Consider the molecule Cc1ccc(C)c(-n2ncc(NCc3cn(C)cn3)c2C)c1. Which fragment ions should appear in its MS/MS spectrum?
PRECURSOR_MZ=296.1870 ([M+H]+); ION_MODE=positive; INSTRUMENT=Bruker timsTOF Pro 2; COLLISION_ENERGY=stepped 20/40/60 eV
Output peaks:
**30-100%** 95.0606 / 296.1873
**5-30%** 146.0969 / 214.1342
**0-5%** 68.0496 / 83.0606 / 105.0704 / 175.0986
